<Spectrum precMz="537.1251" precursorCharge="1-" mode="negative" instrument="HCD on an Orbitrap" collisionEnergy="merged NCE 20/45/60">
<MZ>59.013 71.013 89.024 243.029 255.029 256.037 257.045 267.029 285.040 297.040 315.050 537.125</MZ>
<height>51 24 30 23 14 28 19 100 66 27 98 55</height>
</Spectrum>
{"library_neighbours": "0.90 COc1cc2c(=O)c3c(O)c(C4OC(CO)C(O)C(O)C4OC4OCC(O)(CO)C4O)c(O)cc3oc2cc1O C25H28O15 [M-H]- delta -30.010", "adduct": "[M-H]-", "formula": "C24H26O14", "fragments": "315.050 C16H11O7-; 297.040 C16H9O6-; 285.040 C15H9O6-; 267.029 C15H7O5-; 256.037 C14H8O5-; 89.024 C3H5O3-; 71.013 C3H3O2-; 59.013 C2H3O2-", "diagnostic_ions": "59.013 = acetate or sugar cross-ring ion", "name": "Sibiricaxanthone B", "smiles": "OC1C(OC2C(c3c(O)cc4oc5ccc(O)cc5c(=O)c4c3O)OC(CO)C(O)C2O)OCC1(O)CO", "main_family": "Polygalaceae"}
